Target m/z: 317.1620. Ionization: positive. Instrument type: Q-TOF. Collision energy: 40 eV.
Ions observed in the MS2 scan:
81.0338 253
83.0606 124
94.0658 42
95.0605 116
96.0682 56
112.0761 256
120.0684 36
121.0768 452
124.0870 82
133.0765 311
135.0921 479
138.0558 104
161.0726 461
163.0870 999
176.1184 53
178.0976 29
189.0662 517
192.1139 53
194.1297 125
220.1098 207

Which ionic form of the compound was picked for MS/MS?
[M+H]+
What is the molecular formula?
C16H20N4O3
Proposed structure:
CN1C(=O)CCC(C(=O)NCc2ccoc2)C1c1nccn1C
Which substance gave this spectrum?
(2S,3S)-N-[(furan-3-yl)methyl]-1-methyl-2-(1-methyl-1H-imidazol-2-yl)-6-oxopiperidine-3-carboxamide
